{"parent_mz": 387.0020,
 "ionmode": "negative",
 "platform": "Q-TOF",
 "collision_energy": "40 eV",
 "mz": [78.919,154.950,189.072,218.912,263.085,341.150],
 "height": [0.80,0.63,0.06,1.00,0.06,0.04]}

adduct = [M-H]-
neutral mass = 388.0092
formula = C14H17BrN2O4S
rdbe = 7
smiles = O=C(O)c1ccc(S(=O)(=O)N2CCN(C3CC3)CC2)c(Br)c1
name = 3-bromo-4-[(4-cyclopropylpiperazin-1-yl)sulfonyl]benzoic acid
